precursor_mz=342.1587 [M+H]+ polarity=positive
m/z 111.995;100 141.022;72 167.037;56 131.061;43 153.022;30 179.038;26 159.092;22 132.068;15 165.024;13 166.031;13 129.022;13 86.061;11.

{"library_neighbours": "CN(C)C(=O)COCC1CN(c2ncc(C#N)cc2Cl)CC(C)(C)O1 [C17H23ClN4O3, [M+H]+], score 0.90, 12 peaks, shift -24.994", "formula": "C16H24ClN3O3", "precursor_ion": "C16H25ClN3O3+", "smiles": "CN(C)C(=O)COCC1CN(c2ncccc2Cl)CC(C)(C)O1", "instrument": "Bruker timsTOF Pro 2", "collision_energy": "60 eV", "ccs": "175.4"}
